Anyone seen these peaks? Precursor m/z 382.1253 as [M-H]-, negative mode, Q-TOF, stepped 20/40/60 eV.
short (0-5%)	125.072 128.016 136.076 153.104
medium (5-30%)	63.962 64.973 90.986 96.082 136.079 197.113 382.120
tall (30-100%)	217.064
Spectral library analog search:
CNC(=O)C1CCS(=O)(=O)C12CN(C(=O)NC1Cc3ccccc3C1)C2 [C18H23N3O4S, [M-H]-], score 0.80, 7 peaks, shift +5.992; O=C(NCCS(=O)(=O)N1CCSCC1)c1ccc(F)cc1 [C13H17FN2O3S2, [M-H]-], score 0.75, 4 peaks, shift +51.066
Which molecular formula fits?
C17H22FN3O4S
Major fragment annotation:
96.082 C6H10N-, 90.986 C2H3O2S-, 63.962 O2S-
SMILES:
c1cc(F)cc(CCNC(=O)N2CC3(C2)C(C(=O)NC)CCS3(=O)=O)c1
